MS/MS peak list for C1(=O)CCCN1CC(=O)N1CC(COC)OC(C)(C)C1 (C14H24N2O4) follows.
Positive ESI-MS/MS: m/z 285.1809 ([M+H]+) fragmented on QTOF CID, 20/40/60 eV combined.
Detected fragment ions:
98.060 100 <C5H8NO+>,
126.055 44 <C6H8NO2+>,
267.170 31 <C14H23N2O3+>,
285.181 21 <C14H25N2O4+>,
70.066 13 <C4H8N+>,
160.134 12 <C8H18NO2+>,
69.034 3 <C4H5O+>
CCS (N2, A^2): 168.7
